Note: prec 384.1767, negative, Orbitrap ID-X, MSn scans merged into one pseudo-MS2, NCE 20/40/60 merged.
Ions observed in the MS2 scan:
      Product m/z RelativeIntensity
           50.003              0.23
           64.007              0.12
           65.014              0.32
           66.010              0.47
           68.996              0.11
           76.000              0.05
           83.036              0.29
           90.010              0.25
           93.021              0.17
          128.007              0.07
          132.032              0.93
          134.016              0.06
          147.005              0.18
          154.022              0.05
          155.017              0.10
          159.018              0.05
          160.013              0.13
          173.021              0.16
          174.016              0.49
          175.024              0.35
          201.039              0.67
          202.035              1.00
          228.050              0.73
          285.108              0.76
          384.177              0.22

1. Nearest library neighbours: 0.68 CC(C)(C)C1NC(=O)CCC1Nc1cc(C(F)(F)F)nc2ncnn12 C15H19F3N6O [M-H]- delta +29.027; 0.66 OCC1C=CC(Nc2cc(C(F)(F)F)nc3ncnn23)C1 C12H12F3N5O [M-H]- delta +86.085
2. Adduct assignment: [M-H]-
3. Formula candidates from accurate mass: C16H22F3N7O (+0.5 ppm), C17H27N3O7 (-2.4 ppm), C15H27ClF3N5O (-4.3 ppm); 33 CHNOPSFCl formulas within 5 ppm
4. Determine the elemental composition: C16H22F3N7O
5. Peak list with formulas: 285.108 C11H12F3N6-; 202.035 C6H3F3N5-; 132.032 C5H2N5-
6. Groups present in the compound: amide; tertiary amine; piperidine; pyrimidine; trifluoromethyl
7. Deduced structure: CCCNC(=O)CN1CCC(Nc2cc(C(F)(F)F)nc3ncnn23)CC1
